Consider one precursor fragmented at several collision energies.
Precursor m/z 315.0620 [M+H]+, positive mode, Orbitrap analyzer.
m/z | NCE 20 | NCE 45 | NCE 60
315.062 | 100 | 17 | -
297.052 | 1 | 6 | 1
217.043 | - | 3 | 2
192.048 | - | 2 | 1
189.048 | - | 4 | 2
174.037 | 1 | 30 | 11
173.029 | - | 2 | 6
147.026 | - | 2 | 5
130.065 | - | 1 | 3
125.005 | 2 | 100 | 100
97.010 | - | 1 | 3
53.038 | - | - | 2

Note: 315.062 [C16H15N2OS2+] is the top peak at low CE, replaced by 125.005 [C6H5OS+] once the energy is high.
Which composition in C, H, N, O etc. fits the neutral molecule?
C16H14N2OS2
Top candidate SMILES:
c1ncc(-c2cccs2)cc1CNC(=O)c1ccc(C)s1
